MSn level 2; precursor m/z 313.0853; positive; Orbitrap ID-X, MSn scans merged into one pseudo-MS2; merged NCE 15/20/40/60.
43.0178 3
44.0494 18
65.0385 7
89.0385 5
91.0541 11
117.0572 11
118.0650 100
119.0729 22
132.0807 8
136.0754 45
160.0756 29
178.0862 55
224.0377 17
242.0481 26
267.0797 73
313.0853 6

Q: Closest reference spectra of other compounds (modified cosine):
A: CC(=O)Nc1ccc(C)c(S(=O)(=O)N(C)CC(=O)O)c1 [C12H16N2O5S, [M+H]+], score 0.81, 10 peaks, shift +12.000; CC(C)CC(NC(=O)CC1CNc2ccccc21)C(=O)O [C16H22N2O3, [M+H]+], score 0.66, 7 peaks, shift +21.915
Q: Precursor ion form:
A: [M+H]+
Q: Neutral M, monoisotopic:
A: 312.0780
Q: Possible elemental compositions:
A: C9H12F4N6S (0.0 ppm), C13H16N2O5S (+0.1 ppm), C11H10F2N6O3 (-0.7 ppm); 32 CHNOPSFCl formulas within 5 ppm
Q: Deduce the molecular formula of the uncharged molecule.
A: C13H16N2O5S
Q: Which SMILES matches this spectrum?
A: CC(=O)N1CCc2ccc(S(=O)(=O)N(C)CC(=O)O)cc21
